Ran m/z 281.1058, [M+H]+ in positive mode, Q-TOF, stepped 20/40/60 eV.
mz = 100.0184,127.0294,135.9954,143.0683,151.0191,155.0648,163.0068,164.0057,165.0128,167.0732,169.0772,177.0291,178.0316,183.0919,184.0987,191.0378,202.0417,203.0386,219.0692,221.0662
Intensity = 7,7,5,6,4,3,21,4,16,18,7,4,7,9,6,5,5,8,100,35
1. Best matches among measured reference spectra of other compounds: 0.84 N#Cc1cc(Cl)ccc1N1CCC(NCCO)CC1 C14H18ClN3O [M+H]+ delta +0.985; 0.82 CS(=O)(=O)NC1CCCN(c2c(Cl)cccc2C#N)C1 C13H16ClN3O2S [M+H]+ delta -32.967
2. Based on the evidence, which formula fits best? C14H17ClN2O2
3. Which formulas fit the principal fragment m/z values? 219.0692 C12H12ClN2+; 203.0386 C11H8ClN2+; 184.0987 C12H12N2+; 183.0919 C12H11N2+; 167.0732 C12H9N+; 163.0068 C8H4ClN2+; 127.0294 C8H3N2+; 100.0184 C7H2N+
4. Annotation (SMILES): N#Cc1cccc(Cl)c1N1CCCC(OCCO)C1
